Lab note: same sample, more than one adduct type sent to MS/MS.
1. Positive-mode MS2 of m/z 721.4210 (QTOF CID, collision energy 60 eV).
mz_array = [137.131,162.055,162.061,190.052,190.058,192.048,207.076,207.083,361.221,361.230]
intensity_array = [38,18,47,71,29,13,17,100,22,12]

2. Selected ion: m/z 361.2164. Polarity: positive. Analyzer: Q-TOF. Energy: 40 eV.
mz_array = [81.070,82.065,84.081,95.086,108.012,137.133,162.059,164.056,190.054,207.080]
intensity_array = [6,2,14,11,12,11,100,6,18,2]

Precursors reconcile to 360.2069 from 721.4210 as [2M+H]+, 360.2091 from 361.2164 as [M+H]+.
{"formula": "C17H32N2O4S", "fragments": "from the [2M+H]+ precursor, 190.052 C7H12NO3S+; 137.131 C10H17+", "smiles": "CC1CC(C)(C)CC(CO)(NC(=O)C2CCN(S(C)(=O)=O)CC2)C1"}
